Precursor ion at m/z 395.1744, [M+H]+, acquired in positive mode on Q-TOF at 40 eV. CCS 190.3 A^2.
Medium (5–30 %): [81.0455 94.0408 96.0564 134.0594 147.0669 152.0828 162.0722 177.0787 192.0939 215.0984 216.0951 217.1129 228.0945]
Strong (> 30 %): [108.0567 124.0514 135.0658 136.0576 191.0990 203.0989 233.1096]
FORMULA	C19H19FN8O
GROUPS	aniline nitrogen; benzene ring; morpholine; pyrazole; aryl fluoride
SMILES	Cc1nn(-c2ccccc2F)c(C)c1C1COCCN1c1nccn2nnnc12
